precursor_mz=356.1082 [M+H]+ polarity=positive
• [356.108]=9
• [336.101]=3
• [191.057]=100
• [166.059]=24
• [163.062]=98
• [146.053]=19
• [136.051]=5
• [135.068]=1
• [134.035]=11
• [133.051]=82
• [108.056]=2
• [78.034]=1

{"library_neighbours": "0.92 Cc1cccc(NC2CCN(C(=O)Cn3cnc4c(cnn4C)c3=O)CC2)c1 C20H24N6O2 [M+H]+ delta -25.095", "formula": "C13H12F3N7O2", "precursor_ion": "C13H13F3N7O2+", "fragments": "191.057 C8H7N4O2+, 166.059 C5H7F3N3+, 146.053 C5H6F2N3+, 134.035 C6H4N3O+, 133.051 C6H5N4+", "smiles": "Cn1nc(C(F)(F)F)cc1NC(=O)Cn1cnc2c(cnn2C)c1=O", "instrument": "Bruker timsTOF Pro 2", "collision_energy": "stepped 20/40/60 eV", "ccs": "179.0"}
